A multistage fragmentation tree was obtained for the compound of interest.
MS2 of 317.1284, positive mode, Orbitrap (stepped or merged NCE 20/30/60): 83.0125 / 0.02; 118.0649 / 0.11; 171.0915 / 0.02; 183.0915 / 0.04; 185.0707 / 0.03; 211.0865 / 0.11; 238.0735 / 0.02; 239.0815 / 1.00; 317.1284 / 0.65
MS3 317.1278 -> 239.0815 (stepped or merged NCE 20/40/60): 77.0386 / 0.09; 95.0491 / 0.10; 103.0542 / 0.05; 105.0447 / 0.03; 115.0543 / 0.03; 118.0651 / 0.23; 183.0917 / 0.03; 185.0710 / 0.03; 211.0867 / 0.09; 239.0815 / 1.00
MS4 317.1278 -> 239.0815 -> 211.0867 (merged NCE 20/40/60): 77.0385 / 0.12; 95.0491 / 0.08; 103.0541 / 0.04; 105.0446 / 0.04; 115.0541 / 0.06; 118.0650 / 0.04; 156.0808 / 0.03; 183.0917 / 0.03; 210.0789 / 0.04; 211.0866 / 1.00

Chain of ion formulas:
C20H17N2O2+ -(C6H6)-> C14H11N2O2+ -(CO)-> C13H11N2O+
adduct	[M+H]+
formula	C20H16N2O2
smiles	Cc1c(C#N)c(O)c(Cc2ccccc2)c(=O)n1-c1ccccc1
